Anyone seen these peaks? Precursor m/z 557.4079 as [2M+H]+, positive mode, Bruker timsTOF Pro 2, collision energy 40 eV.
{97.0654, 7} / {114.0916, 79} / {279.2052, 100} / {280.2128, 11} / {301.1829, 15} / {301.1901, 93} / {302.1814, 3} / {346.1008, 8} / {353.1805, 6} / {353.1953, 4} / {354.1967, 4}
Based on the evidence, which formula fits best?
C16H26N2O2
Give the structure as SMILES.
O=C(NC1CCCC(C2CC2)C1)NC1CC2CCC1O2
